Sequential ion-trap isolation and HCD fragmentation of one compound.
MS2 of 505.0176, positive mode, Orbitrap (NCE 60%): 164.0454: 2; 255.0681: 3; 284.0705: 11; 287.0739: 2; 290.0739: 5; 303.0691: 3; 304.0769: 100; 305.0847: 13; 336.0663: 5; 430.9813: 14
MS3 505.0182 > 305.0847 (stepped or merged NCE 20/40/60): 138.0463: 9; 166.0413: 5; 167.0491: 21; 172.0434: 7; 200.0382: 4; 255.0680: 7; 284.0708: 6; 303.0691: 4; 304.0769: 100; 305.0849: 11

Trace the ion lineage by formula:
C17H16F2IN4O4+ -(C3H5IO2)-> C14H11F2N4O2+
How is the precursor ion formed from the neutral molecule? [M+H]+. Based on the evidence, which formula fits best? C17H15F2IN4O4. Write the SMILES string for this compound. Cn1c(=O)c(F)c(Nc2ccc(I)cc2F)c2c(=O)n(CC(O)CO)cnc21.
